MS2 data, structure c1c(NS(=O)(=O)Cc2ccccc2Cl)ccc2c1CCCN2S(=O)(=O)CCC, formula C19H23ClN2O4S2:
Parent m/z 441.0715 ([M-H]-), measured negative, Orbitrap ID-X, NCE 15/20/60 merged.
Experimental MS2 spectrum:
strong: [333.0471	144.0685	107.0167	63.9619]
medium: [441.0721]
weak: [208.0306	64.9697]
